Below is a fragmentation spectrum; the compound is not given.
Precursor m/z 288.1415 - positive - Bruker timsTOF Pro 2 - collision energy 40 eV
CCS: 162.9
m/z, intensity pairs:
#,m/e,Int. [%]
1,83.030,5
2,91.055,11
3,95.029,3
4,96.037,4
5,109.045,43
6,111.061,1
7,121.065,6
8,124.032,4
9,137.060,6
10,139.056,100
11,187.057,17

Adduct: [M+H]+
Formula: C14H19F2NO3
Smiles: COc1ccc(OC(F)F)c(CNC2CCC(O)C2)c1
